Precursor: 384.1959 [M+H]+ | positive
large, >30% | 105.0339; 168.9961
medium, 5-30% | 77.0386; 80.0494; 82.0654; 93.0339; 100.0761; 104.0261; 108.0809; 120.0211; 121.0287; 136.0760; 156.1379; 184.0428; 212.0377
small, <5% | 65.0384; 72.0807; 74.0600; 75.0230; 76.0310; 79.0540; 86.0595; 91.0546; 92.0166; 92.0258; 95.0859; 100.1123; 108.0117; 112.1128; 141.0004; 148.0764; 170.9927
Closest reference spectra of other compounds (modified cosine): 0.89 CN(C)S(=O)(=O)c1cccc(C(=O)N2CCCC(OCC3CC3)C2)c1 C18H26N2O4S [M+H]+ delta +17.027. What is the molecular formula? C18H29N3O4S. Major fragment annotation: 212.0377 C9H10NO3S+; 168.9961 C7H5O3S+; 105.0339 C7H5O+; 100.0761 C5H10NO+; 77.0386 C6H5+. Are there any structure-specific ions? 105.0339 = benzoyl, 100.0761 = methylene-morpholinium, 77.0386 = phenyl. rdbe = 6. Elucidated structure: CC(C)CN1CCOC(CNC(=O)c2cccc(S(=O)(=O)N(C)C)c2)C1. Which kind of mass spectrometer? Bruker timsTOF Pro 2. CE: 60 eV. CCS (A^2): 190.1.
